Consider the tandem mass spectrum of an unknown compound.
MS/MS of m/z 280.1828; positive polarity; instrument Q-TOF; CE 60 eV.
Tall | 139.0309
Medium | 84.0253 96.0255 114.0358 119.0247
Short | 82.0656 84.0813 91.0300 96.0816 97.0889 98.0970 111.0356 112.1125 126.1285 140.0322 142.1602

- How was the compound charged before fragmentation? [M+H]+
- Deduce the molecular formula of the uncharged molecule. C15H22FN3O
- Functional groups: urea, pyridine, piperidine, aryl fluoride
- Suggested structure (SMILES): CC(C)(C)C1CCN(C(=O)Nc2ccncc2F)CC1
